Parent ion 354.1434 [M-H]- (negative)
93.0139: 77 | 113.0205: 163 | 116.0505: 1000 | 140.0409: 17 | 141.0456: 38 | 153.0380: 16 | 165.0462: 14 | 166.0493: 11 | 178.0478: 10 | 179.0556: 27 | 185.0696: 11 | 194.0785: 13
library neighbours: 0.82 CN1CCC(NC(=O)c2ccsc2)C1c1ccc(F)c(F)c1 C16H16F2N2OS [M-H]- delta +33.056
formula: C20H19F2N3O
fragments: 141.0456 C9H5N2-; 116.0505 C8H6N-; 113.0205 C6H3F2-; 93.0139 C6H2F-
groups: amide, tertiary amine, nitrile, benzene ring, pyrrolidine, aryl fluoride
smiles: Cc1cc(C#N)ccc1C(=O)NC1CCN(C)C1c1ccc(F)c(F)c1
instrument: Bruker timsTOF Pro 2
collision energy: 60 eV
ccs: 185.5
